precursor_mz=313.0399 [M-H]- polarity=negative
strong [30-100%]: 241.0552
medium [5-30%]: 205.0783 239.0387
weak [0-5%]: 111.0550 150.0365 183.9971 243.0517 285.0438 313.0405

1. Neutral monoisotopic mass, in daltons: 314.0470
2. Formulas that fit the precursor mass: C13H12ClFN2O4 (+0.7 ppm), C8H9F3N4O6 (-0.8 ppm), C11H17ClFO5P (-4.6 ppm), C10H6N10OS (+8.0 ppm); 80 CHNOPSFCl formulas within 10 ppm
3. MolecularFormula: C13H12ClFN2O4
4. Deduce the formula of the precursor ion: C13H11ClFN2O4-
5. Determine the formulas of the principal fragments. 285.0438 C12H11ClFN2O3-, 241.0552 C11H11ClFN2O-, 239.0387 C11H9ClFN2O-, 205.0783 C11H10FN2O-
6. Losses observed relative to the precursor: CO (carbon monoxide) to 285.0438
7. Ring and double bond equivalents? 8
8. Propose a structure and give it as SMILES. O=C(O)C(=O)N1CCN(C(=O)c2ccc(F)c(Cl)c2)CC1
9. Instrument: Bruker timsTOF Pro 2
10. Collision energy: 20 eV
11. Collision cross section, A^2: 175.9
